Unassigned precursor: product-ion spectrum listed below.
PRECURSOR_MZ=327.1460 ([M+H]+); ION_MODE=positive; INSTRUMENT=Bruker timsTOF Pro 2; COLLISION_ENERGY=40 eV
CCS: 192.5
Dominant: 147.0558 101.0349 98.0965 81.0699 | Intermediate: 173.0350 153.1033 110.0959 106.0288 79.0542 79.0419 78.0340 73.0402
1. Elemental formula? C17H18N4O3
2. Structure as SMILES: O=C1CN(C(=O)c2cc(-c3cccnc3)on2)C2CCCCC2N1
3. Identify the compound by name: 4-[5-(pyridin-3-yl)-1,2-oxazole-3-carbonyl]-decahydroquinoxalin-2-one
